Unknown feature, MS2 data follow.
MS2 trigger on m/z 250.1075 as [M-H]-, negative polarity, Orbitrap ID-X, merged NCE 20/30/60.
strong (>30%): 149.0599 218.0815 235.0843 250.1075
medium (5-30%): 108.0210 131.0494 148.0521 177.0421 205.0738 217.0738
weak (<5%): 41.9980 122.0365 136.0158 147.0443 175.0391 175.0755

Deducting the [M-H]- adduct from the precursor gives 250.1075 + 1.0073 = 251.1148 Da.
We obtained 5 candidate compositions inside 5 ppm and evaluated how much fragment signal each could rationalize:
C7H18N5O3P +0.2 ppm, 35%
C11H19F2NOS -3.0 ppm, 9%
C13H17NO4 -3.9 ppm, 62%
Record: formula C13H17NO4; mass accuracy -3.9 ppm; RDBE 6; chosen by fragment support.
Diagnostic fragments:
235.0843 C12H13NO4-, loss of a methyl radical (CH3)
218.0815 C12H12NO3-, loss of methanol (CH4O)
217.0738 C12H11NO3-, loss of CH5O
177.0421 C9H7NO3-, loss of C4H9O
149.0599 C9H9O2-, loss of C4H7NO2
Fragmentation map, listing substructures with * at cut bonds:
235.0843 *Oc1cc(CC=C)cc(C(=O)NCCO)c1O
149.0599 *Oc1cc(CC=C)cc(*)c1O
Compound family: Benzene and substituted derivatives / Benzoic acids and derivatives
The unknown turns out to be Alibendol; its formula is C13H17NO4 and its SMILES is C=CCc1cc(OC)c(O)c(C(=O)NCCO)c1.
